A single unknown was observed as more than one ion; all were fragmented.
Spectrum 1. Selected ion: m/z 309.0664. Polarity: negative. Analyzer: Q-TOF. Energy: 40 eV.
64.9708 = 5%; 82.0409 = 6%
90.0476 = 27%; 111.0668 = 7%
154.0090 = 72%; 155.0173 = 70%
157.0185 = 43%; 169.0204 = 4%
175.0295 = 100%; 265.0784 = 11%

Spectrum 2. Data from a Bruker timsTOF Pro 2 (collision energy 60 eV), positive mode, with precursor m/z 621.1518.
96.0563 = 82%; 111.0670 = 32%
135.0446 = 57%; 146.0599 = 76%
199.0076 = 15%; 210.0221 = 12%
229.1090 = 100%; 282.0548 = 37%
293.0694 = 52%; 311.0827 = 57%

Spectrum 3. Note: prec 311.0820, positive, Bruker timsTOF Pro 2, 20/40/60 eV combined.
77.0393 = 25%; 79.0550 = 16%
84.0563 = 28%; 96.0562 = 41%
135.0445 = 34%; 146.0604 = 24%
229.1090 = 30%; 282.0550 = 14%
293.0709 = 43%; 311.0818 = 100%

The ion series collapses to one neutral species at 310.0737 from 309.0664 as [M-H]-; 310.0723 from 621.1518 as [2M+H]+; 310.0747 from 311.0820 as [M+H]+.
{"formula": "C12H14N4O4S", "fragments": "from the [M+H]+ precursor, 293.0709 C12H13N4O3S+, 135.0445 C8H7O2+, 96.0562 C4H6N3+, 84.0563 C3H6N3+, 77.0393 C6H5+", "name": "2-methyl-4-{[(4-methyl-4H-1,2,4-triazol-3-yl)methyl]sulfamoyl}benzoic acid", "smiles": "Cc1cc(S(=O)(=O)NCc2nncn2C)ccc1C(=O)O"}
